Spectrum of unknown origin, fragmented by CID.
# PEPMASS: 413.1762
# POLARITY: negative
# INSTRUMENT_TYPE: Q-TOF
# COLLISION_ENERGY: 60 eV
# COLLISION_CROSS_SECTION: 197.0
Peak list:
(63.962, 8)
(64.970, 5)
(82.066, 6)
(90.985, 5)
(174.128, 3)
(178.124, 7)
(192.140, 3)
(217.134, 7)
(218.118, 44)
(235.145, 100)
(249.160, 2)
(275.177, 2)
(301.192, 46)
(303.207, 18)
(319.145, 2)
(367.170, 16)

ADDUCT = [M+HCOO]-
NEUTRAL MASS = 368.1770
PRECURSOR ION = C19H29N2O6S-
FRAGMENTS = 301.192 C18H25N2O2-, 235.145 C13H19N2O2-, 218.118 C13H16NO2-
FORMULA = C18H28N2O4S
RDBE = 6
GROUPS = amide
SMILES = O=C(CNC(=O)C12CC3CC(CC(C3)C1)C2)NCC1CCS(=O)(=O)C1
